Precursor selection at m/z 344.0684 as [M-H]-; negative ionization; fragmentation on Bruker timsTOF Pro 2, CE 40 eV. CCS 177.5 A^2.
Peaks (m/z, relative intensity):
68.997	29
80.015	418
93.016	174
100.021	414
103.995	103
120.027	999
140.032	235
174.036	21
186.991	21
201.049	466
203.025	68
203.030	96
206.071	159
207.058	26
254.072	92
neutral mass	345.0759
precursor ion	C14H13F3N3O2S-
fragments	201.049 C11H9N2S-; 140.032 C4H5F3NO-; 120.027 C4H4F2NO-; 103.995 C3F2NO-; 100.021 C4H3FNO-; 93.016 C3H3F2O-
formula	C14H14F3N3O2S
rdbe	8
groups	amide, benzene ring, pyrazole, trifluoromethyl
smiles	c1cc(-n2cccn2)ccc1CS(=O)CC(=O)NCC(F)(F)F
name	2-{[4-(1H-pyrazol-1-yl)phenyl]methanesulfinyl}-N-(2,2,2-trifluoroethyl)acetamide
